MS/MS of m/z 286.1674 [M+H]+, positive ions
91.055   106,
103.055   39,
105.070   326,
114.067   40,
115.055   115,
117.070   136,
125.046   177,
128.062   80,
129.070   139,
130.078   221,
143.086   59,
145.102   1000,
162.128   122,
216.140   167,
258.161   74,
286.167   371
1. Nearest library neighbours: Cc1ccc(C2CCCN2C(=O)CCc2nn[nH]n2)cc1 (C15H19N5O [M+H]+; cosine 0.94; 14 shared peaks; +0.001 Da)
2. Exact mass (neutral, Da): 285.1590
3. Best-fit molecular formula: C15H19N5O
4. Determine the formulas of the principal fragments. 216.140 C14H18NO+, 145.102 C11H13+, 130.078 C10H10+, 125.046 C4H5N4O+, 105.070 C8H9+
5. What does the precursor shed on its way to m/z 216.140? CH2N4
6. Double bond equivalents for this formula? 9
7. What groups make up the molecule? amide, benzene ring, pyrrolidine
8. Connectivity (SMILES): Cc1ccccc1C1CCCN1C(=O)CCc1nn[nH]n1
9. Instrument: Bruker timsTOF Pro 2
10. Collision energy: 20/40/60 eV combined
